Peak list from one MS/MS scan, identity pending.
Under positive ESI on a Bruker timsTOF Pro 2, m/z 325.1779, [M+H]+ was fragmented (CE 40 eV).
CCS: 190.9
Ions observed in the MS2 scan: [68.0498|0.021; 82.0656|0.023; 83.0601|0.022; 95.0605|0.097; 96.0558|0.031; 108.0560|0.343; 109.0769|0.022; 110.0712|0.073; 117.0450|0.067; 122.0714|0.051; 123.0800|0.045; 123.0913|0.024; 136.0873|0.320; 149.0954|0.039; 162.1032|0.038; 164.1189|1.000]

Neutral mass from [M+H]+: 325.1779 - 1.0073 = 324.1706 Da.
35 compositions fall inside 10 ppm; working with C17H20N6O (+2.4 ppm; RDBE 11).
Fragment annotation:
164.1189 C9H14N3+, loss of C8H7N3O
162.1032 C9H12N3+, loss of C8H9N3O
136.0873 C7H10N3+, loss of C10H11N3O
122.0714 C6H8N3+, loss of C11H13N3O
117.0450 C7H5N2+, loss of C10H16N4O
110.0712 C5H8N3+, loss of C12H13N3O
108.0560 C5H6N3+, loss of C12H15N3O
96.0558 C4H6N3+, loss of C13H15N3O
95.0605 C5H7N2+, loss of C12H14N4O
Identified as Cc1nc(C(=O)NC2CCCN(c3cnn(C)c3)C2)ccc1C#N (molecular formula C17H20N6O).
